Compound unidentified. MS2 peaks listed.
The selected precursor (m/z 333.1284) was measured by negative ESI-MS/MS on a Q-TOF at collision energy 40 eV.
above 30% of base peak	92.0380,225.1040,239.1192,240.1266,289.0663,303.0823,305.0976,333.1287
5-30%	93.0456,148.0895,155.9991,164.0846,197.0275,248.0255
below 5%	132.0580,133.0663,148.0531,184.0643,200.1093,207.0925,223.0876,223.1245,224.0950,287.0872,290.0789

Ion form [M-H]-; neutral M computed as 333.1284 + 1.0073 = 334.1357.
Got 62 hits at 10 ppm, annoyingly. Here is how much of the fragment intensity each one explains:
C15H16F2N6O +0.9 ppm, 94%
C17H20ClFN4 -1.1 ppm, 96%
C17H22N2O3S +1.7 ppm, 100%
C12H23ClN6OS +4.2 ppm, 97%
C11H23N6O2PS +4.8 ppm, 95%
In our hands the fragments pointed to C17H22N2O3S: +1.7 ppm, RDBE 8.
Product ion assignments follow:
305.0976 C15H17N2O3S-, loss of ethylene (C2H4)
303.0823 C15H15N2O3S-, loss of C2H6
289.0663 C14H13N2O3S-, loss of C3H8
287.0872 C15H15N2O2S-, loss of ethanol (C2H6O)
248.0255 C11H8N2O3S-, loss of C6H13
155.9991 C5H4N2O2S-, loss of C12H17O
148.0895 C10H12O-, loss of C7H9N2O2S
93.0456 C5H5N2-, loss of C12H16O3S
92.0380 C5H4N2-, loss of C12H17O3S
Spectrum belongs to 5-tert-Butyl-2-ethoxy-N-pyridin-4-yl-benzenesulfonamide (C17H22N2O3S); structure given as CCOc1ccc(C(C)(C)C)cc1S(=O)(=O)Nc1ccncc1.
